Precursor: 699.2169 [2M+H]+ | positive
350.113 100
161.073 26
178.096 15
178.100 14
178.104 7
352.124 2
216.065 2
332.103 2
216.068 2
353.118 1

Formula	C17H14F3N3O2
Fragments	178.096 C9H12N3O+
Smiles	O=C(Cc1cc(F)c(F)cc1F)NCCn1c(=O)[nH]c2ccccc21
Name	N-[2-(2-oxo-2,3-dihydro-1H-1,3-benzodiazol-1-yl)ethyl]-2-(2,4,5-trifluorophenyl)acetamide
Instrument	Bruker timsTOF Pro 2
Collision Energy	40 eV
Ccs	230.7
